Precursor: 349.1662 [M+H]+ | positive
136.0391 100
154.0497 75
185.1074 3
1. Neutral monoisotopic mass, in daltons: 348.1586
2. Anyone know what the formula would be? C20H20N4O2
3. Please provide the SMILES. N1(C(=O)c2cccn(C)c2=O)CC(n2c(C3CC3)nc3ccccc32)C1
4. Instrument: Orbitrap ID-X
5. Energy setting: NCE 45
